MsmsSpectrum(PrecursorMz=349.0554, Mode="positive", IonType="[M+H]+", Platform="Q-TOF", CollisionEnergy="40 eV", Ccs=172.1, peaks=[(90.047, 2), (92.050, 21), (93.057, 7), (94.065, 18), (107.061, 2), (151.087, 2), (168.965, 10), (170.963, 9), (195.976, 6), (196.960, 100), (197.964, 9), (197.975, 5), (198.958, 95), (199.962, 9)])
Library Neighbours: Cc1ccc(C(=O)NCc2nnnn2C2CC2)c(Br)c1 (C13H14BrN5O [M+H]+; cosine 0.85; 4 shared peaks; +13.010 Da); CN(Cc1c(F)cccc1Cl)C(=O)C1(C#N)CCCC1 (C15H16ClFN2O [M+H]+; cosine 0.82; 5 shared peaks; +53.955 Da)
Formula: C16H17BrN2O2
Fragments: 196.960 C8H6BrO+, 195.976 C8H7BrN+, 168.965 C7H6Br+, 94.065 C6H8N+, 92.050 C6H6N+
Rdbe: 9
Groups: amide; alcohol; benzene ring; pyridine; aryl bromide
Smiles: C(c1cccnc1)N(CCO)C(=O)c1ccc(C)cc1Br
